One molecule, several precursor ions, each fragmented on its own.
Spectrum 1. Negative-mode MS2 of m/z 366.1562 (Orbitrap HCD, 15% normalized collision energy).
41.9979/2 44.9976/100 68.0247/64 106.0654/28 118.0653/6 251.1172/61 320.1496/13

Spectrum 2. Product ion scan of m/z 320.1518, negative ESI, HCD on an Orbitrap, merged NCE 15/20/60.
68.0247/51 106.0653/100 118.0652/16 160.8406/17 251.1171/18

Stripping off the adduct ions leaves 321.1580 from 366.1562 as [M+HCOO]-; 321.1591 from 320.1518 as [M-H]-.
Chemical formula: C18H19N5O
Top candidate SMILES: C(Cn1nccn1)(NC(=O)Nc1cccc(C)c1)c1ccccc1
